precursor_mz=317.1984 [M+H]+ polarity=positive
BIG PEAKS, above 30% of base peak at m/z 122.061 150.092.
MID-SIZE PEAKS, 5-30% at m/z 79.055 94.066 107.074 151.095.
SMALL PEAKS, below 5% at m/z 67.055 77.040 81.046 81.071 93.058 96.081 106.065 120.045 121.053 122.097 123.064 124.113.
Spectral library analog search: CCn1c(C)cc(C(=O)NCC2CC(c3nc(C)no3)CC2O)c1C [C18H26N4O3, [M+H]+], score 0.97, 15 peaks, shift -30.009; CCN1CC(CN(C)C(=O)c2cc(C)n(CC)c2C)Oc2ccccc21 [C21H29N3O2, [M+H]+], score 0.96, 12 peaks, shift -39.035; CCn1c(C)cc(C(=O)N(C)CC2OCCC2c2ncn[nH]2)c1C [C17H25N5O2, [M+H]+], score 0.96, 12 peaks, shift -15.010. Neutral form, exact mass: 316.1899. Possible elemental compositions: C15H29N2O3P (-1.4 ppm), C17H24N4O2 (+3.8 ppm), C14H28ClF3N2 (+5.7 ppm), C14H28N4O2S (-6.9 ppm); 19 CHNOPSFCl formulas within 10 ppm. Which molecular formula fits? C17H24N4O2. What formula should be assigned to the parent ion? C17H25N4O2+. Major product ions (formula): 150.092 C9H12NO+; 122.061 C7H8NO+; 107.074 C7H9N+; 94.066 C6H8N+; 79.055 C6H7+. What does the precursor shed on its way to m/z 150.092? C8H13N3O. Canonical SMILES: CCn1c(C)cc(C(=O)NCC2CCOC2c2cn[nH]c2)c1C. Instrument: Bruker timsTOF Pro 2. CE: 60 eV.
